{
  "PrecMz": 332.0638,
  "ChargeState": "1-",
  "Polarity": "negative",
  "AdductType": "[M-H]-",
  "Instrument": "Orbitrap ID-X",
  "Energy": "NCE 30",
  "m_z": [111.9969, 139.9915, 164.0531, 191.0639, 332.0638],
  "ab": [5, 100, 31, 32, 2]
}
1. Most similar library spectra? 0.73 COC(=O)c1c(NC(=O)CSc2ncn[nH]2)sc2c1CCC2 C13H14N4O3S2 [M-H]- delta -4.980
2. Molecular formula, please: C14H15N5OS2
3. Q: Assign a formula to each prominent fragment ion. 191.0639 C10H11N2S-, 164.0531 C9H10NS-, 139.9915 C4H2N3OS-
4. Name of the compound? N-(3-cyano-6-methyl-4,5,6,7-tetrahydro-1-benzothiophen-2-yl)-2-(4H-1,2,4-triazol-3-ylsulfanyl)acetamide
5. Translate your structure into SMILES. CC1CCc2c(sc(NC(=O)CSc3ncn[nH]3)c2C#N)C1
